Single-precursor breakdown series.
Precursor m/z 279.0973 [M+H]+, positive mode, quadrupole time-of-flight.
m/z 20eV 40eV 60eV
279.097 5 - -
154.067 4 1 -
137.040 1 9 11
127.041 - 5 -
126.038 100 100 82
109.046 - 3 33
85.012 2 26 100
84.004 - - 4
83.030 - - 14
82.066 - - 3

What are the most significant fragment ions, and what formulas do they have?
137.040 C8H6FO+; 109.046 C7H6F+
Candidate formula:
C14H15FN2OS
Elucidated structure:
Cc1ccc(F)c(C(=O)NC(C)c2csc(C)n2)c1
